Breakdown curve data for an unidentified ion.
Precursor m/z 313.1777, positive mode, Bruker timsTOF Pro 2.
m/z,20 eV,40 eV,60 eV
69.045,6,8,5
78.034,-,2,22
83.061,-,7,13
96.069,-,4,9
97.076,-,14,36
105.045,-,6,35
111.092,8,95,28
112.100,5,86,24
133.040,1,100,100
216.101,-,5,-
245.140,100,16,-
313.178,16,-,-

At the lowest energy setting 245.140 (C13H17N4O+) is the base peak; at the highest, 133.040 (C7H5N2O+) is.
adduct: [M+H]+
fragments: 245.140 C13H17N4O+, 133.040 C7H5N2O+, 112.100 C6H12N2+, 111.092 C6H11N2+, 105.045 C6H5N2+, 97.076 C5H9N2+, 83.061 C4H7N2+, 78.034 C5H4N+
formula: C16H20N6O
smiles: n1(C)cc(C#N)cc1C(=O)N1CCN(CC)C(c2ncc[nH]2)C1
